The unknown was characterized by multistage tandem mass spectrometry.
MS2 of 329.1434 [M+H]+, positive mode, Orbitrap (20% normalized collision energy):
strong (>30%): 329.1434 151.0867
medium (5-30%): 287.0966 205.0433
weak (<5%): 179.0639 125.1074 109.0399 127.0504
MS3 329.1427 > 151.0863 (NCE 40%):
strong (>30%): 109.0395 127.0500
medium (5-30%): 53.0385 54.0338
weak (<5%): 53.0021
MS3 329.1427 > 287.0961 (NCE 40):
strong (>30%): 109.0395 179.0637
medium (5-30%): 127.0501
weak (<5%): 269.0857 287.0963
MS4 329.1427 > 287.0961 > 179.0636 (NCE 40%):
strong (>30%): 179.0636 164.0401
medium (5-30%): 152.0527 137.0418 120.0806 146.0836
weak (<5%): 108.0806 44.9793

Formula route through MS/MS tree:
C17H21N4OS+ -(C9H10N2S)-> C8H11N2O+
C17H21N4OS+ -(C3H6)-> C14H15N4OS+ -(C5H4N2O)-> C9H11N2S+
Neutral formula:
C17H20N4OS
Predicted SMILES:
Cc1ccc(C)c2nc(NC(=O)c3cc(C)nn3C(C)C)sc12
